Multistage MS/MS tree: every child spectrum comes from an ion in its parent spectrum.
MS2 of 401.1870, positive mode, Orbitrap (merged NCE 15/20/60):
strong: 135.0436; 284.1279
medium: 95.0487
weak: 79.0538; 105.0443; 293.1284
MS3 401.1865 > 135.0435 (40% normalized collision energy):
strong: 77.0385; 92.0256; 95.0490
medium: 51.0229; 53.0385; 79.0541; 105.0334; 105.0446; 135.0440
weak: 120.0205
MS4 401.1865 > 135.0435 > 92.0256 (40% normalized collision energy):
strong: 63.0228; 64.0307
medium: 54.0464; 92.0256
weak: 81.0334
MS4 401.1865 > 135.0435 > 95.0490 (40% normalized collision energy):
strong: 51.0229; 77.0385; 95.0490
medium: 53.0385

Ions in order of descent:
C25H25N2O3+ -(C17H18N2O)-> C8H7O2+ -(C2H3O)-> C6H4O+
C25H25N2O3+ -(C17H18N2O)-> C8H7O2+ -(C2O)-> C6H7O+
{"adduct": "[M+H]+", "formula": "C25H24N2O3", "smiles": "COc1ccc(C(CNC(=O)c2ccccc2OC)c2c[nH]c3ccccc23)cc1"}
